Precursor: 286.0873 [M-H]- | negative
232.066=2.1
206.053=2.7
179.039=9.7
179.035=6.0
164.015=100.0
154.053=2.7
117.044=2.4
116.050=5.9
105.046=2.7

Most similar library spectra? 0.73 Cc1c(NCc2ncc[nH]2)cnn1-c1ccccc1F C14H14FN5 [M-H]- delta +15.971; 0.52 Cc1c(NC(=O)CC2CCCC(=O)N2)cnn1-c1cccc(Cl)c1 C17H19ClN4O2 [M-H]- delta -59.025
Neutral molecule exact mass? 287.0938
Which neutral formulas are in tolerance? C14H14ClN5 (+2.8 ppm), C7H16F2N5O3P (-4.5 ppm), C9H14FN7OS (-6.6 ppm); 39 CHNOPSFCl formulas within 10 ppm
Molecular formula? C14H14ClN5
Peak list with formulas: 179.039 C9H8ClN2-
Substructures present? benzene ring; imidazole; pyrazole; aryl chloride
2D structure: c1cnc(CNc2cnn(-c3cccc(Cl)c3)c2C)[nH]1
Which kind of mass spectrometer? Bruker timsTOF Pro 2
Which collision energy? 40 eV
Collision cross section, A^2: 171.5
